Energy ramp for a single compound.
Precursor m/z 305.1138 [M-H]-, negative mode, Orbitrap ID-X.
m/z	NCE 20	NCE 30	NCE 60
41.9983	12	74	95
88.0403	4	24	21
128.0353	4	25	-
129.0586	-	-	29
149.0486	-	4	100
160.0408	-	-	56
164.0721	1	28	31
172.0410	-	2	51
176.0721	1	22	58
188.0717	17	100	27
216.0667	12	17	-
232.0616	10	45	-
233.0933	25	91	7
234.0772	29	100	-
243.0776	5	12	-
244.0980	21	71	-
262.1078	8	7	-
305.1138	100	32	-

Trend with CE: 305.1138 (C15H17N2O5-) dominant early, 149.0486 (C8H7NO2-) dominant late.
{"formula": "C15H18N2O5", "smiles": "c12cc(C(=O)OC)ccc1NC(=O)C(NC(=O)C(C)O)CC2"}
